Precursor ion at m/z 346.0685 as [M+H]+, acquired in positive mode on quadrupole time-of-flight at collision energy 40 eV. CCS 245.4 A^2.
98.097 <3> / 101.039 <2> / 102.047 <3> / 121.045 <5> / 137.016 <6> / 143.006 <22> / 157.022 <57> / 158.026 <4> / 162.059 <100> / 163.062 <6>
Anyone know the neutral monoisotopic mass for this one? 345.0602. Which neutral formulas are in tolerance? C15H17ClFNO3S (+3.1 ppm), C13H13F2N3O4S (+5.0 ppm), C16H10ClF2N5 (+5.6 ppm), C11H15F3NO6P (+6.7 ppm); 102 CHNOPSFCl formulas within 10 ppm. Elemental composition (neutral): C15H17ClFNO3S. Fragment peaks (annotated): 162.059 C6H12NO2S+, 157.022 C8H7ClF+, 143.006 C7H5ClF+, 137.016 C8H6Cl+, 121.045 C8H6F+. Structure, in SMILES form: O=C(CCc1ccc(Cl)c(F)c1)N1CC2CS(=O)(=O)CC2C1. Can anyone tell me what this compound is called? (3aR,6aS)-5-[3-(4-chloro-3-fluorophenyl)propanoyl]-hexahydro-1H-2lambda6-thieno[3,4-c]pyrrole-2,2-dione.
